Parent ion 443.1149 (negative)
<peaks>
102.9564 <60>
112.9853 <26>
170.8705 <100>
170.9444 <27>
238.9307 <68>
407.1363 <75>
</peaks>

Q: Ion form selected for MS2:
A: [M+Cl]-
Q: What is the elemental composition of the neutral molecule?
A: C20H25ClN2O5
Q: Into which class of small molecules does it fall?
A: Pyridines and derivatives / Hydropyridines
Q: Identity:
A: Levamlodipine
Q: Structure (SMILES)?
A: CCOC(=O)C1=C(COCCN)NC(C)=C(C(=O)OC)C1c1ccccc1Cl
Q: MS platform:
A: Orbitrap ID-X
Q: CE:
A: NCE 20%
